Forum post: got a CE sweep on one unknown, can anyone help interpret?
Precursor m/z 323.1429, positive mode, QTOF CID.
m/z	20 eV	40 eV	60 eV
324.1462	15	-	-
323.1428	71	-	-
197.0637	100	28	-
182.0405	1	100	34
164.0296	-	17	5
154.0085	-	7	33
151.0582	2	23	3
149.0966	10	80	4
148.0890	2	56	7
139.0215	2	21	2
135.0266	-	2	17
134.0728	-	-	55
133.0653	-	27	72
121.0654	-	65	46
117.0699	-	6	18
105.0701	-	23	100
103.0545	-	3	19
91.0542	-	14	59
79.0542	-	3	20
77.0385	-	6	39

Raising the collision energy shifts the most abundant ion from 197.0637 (C10H13O2S+) to 105.0701 (C8H9+).
{"adduct": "[M+H]+", "fragments": "197.0637 C10H13O2S+; 182.0405 C9H10O2S+; 164.0296 C9H8OS+; 154.0085 C7H6O2S+; 151.0582 C9H11S+; 149.0966 C10H13O+; 148.0890 C10H12O+; 139.0215 C7H7OS+", "formula": "C16H22N2O3S", "smiles": "CCOc1ccc(S(=O)(=O)n2cnc(C)c2)cc1C(C)(C)C"}
